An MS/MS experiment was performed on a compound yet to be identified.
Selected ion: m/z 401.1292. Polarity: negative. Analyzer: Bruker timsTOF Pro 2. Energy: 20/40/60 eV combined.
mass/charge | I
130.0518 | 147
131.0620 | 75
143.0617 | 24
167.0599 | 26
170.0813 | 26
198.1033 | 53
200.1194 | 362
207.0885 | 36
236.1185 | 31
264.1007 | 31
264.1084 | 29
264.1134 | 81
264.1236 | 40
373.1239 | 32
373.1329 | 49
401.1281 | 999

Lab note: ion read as [M-H]-, so M = 401.1292 + 1.0073 = 402.1365 Da.
Mass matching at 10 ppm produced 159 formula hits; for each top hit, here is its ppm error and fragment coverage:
C17H16F2N8O2 +0.1 ppm, 100%
C19H19F5N2O2 -0.5 ppm, 100%
C19H22N4O4S +0.7 ppm, 100%
Both C19H22N4O4S and C17H16F2N8O2 account for the product ions equally. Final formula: C19H22N4O4S (+0.7 ppm, RDBE 11).
Fragment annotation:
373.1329 C18H21N4O3S-, loss of carbon monoxide (CO)
264.1134 C16H14N3O-, loss of C3H7NO3S
200.1194 C12H14N3-, loss of C7H7NO4S
198.1033 C12H12N3-, loss of C7H9NO4S
131.0620 C8H7N2-, loss of C11H14N2O4S
The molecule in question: 4-[3-(1H-1,3-benzodiazol-2-yl)piperidine-1-carbonyl]-N,N-dimethylfuran-2-sulfonamide (C19H22N4O4S), SMILES CN(C)S(=O)(=O)c1cc(C(=O)N2CCCC(c3nc4ccccc4[nH]3)C2)co1.
